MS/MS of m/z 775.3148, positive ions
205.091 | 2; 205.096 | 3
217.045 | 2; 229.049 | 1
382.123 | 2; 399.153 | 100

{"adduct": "[2M+Na]+", "formula": "C19H24N2O6", "smiles": "c1(CC=C(C)CCC(=O)NCC(N)=O)c(O)c2c(c(C)c1OC)COC2=O", "instrument": "Bruker timsTOF Pro 2", "collision_energy": "60 eV", "ccs": "266.7"}
